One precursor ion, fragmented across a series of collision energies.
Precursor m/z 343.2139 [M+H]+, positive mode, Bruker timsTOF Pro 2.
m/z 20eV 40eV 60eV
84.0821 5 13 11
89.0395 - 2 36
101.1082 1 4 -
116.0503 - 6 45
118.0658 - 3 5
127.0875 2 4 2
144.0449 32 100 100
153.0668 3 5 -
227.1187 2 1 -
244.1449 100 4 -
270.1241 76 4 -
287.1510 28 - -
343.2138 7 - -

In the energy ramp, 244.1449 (C14H18N3O+) starts as the base peak and 144.0449 (C9H6NO+) ends as it.
1. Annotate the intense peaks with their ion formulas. 287.1510 C15H19N4O2+, 270.1241 C15H16N3O2+, 244.1449 C14H18N3O+, 144.0449 C9H6NO+, 116.0503 C8H6N+, 84.0821 C5H10N+
2. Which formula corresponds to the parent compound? C19H26N4O2
3. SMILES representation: CC(C)(C)NC(=O)N1CCC(NC(=O)c2cc3ccccc3[nH]2)CC1
